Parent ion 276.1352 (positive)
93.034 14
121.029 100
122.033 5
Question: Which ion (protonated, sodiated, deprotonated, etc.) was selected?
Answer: [M+H]+
Question: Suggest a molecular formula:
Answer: C14H17N3O3
Question: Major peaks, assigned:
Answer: 121.029 C7H5O2+, 93.034 C6H5O+
Question: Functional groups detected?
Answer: amide, benzene ring
Question: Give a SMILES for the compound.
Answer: c1cc(OC(C)C)ccc1C(=O)Nc1nonc1CC
Question: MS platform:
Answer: Bruker timsTOF Pro 2
Question: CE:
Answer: 40 eV
Question: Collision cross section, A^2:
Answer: 166.6
